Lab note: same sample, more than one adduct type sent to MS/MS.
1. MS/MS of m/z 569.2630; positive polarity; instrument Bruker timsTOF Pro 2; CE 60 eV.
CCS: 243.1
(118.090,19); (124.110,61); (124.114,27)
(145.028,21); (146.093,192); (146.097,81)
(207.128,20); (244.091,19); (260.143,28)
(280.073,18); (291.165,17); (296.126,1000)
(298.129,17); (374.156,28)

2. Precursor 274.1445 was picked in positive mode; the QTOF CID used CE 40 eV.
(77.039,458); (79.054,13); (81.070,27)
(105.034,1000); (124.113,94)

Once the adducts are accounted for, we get 273.1369 from 569.2630 as [2M+Na]+; 273.1372 from 274.1445 as [M+H]+.
1. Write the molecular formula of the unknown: C16H19NO3
2. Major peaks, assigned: from the [M+H]+ precursor, 124.113 C8H14N+, 105.034 C7H5O+, 77.039 C6H5+
3. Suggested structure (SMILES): O=C(O)C1CC2CCCCC2N1C(=O)c1ccccc1
